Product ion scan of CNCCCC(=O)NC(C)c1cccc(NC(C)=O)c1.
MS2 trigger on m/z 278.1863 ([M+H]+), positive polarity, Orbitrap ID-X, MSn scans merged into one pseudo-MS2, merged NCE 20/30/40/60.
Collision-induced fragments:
dominant, above 30% of base peak:
120.0807 [C8H10N+]	103.0542 [C8H7+]
intermediate, 5-30%:
77.0385 [C6H5+]	93.0573 [C6H7N+]	51.0229 [C4H3+]	95.0491 [C6H7O+]	86.0599 [C4H8NO+]	162.0913 [C10H12NO+]	100.0755 [C5H10NO+]	65.0386	91.0542 [C7H7+]	118.0651 [C8H8N+]
minor, below 5%:
94.0651 [C6H8N+]	43.0178 [C2H3O+]	93.0698	119.0730 [C8H9N+]	66.0464	105.0447	69.0333 [C4H5O+]	278.1865 [C15H24N3O2+]
